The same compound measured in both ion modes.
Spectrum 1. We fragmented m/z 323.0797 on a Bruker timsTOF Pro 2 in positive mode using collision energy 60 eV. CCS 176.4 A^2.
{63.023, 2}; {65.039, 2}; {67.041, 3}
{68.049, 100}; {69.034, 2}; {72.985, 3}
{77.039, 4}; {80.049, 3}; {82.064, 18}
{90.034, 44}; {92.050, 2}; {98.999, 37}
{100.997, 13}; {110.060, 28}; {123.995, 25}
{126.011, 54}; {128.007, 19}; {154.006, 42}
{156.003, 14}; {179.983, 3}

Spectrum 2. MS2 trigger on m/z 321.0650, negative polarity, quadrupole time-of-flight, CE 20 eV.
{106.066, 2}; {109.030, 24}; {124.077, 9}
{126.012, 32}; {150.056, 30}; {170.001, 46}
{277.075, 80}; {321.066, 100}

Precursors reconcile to 322.0724 from 323.0797 as [M+H]+, 322.0723 from 321.0650 as [M-H]-.
{"formula": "C15H15ClN2O4", "fragments": "from the [M-H]- precursor, 277.075 C14H14ClN2O2-; 170.001 C7H5ClNO2-; 150.056 C8H8NO2-; 126.012 C6H5ClN-; 124.077 C7H10NO-", "smiles": "Cc1noc(C)c1CCC(=O)Nc1cc(Cl)ccc1C(=O)O"}
